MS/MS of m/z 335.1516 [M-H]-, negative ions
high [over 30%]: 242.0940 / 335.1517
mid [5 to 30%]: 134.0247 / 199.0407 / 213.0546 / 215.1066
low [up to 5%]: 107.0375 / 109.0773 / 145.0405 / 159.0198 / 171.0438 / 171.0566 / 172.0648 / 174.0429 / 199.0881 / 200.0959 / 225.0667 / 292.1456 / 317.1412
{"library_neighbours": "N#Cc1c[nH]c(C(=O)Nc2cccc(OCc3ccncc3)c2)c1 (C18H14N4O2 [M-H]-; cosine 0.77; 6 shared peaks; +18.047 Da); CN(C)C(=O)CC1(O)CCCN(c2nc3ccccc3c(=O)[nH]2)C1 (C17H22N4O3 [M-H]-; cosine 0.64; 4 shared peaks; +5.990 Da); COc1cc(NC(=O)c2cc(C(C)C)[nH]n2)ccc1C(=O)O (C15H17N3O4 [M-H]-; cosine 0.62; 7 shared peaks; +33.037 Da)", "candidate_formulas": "C19H20N4O2 (+0.7 ppm), C18H25ClN2O2 (-4.7 ppm), C13H22F2N4O4 (-6.1 ppm); 44 CHNOPSFCl formulas within 10 ppm", "formula": "C19H20N4O2", "precursor_ion": "C19H19N4O2-", "fragments": "242.0940 C13H12N3O2-; 199.0407 C10H5N3O2-; 134.0247 C7H4NO2-", "smiles": "CCCc1cc(C(=O)Nc2cccc(OCc3ccncc3)c2)[nH]n1", "instrument": "Bruker timsTOF Pro 2", "collision_energy": "20/40/60 eV combined", "ccs": "194.2"}
